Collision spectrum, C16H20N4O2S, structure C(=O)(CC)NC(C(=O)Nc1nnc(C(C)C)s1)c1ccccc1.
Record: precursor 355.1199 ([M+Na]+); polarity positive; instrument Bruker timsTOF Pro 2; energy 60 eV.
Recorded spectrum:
89.0392/100 C7H5+
90.0365/7
91.0543/72 C7H7+
110.0395/13
111.0425/8
117.0428/8 C5H6N2Na+
121.0717/8
149.0593/24
150.0598/19
163.0631/14
163.0693/19
169.0592/8
